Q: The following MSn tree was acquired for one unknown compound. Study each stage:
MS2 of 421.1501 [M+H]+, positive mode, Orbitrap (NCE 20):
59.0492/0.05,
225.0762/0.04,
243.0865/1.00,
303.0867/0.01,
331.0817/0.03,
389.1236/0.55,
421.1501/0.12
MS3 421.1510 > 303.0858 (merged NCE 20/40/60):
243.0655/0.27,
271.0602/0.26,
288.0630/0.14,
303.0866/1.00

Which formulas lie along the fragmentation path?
C21H25O9+ -(C5H10O3)-> C16H15O6+
formula	C21H24O9
smiles	O(C)c1c(CC(C)OC)occ(C(=O)c2c(OC)cc(OC)cc2C(=O)OC)c1=O
